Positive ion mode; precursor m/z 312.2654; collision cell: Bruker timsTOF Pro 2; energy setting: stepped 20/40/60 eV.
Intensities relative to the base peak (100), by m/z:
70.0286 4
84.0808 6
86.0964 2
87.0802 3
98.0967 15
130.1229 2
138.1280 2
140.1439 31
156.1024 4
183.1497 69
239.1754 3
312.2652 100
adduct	[M+H]+
formula	C17H33N3O2
smiles	C(C)CCN1CCC(NC(=O)N2CCOC(C)(CC)C2)CC1
